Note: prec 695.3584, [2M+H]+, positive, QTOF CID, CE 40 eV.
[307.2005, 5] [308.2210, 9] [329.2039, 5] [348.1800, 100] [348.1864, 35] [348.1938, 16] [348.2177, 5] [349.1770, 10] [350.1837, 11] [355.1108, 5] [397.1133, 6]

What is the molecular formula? C20H21N5O
